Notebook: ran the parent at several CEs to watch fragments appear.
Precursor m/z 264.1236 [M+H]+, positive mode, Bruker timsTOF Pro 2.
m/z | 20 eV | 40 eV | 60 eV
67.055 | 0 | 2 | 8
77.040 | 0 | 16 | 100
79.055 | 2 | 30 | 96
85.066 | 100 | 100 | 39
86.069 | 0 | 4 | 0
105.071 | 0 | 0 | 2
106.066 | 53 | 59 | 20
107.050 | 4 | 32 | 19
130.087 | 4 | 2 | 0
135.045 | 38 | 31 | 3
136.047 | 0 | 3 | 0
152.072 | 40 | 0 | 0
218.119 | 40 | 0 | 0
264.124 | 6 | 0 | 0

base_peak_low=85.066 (C5H9O+); base_peak_high=77.040 (C6H5+)
FRAGMENTS: 218.119 C13H16NO2+; 152.072 C8H10NO2+; 135.045 C8H7O2+; 107.050 C7H7O+; 106.066 C7H8N+; 85.066 C5H9O+; 79.055 C6H7+; 77.040 C6H5+
FORMULA: C14H17NO4
SMILES: O=C(O)C(NC(=O)C1CCC(C)O1)c1ccccc1
